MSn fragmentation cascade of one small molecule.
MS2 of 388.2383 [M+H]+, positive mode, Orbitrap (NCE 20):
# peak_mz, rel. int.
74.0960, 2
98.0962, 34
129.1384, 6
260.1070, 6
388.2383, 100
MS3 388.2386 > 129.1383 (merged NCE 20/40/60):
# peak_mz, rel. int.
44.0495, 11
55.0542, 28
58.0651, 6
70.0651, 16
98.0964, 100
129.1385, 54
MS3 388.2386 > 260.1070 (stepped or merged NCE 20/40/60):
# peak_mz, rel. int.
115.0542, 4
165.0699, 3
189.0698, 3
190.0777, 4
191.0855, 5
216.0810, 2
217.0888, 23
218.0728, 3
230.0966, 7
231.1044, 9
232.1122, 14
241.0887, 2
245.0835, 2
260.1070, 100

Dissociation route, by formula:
C25H30N3O+ -(C18H13NO)-> C7H17N2+
C25H30N3O+ -(C7H16N2)-> C18H14NO+
Question: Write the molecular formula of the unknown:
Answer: C25H29N3O
Question: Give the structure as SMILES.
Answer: c1(-c2c(CC(=O)N(C)C3CCN(C)CC3)c(C)nc3ccccc23)ccccc1
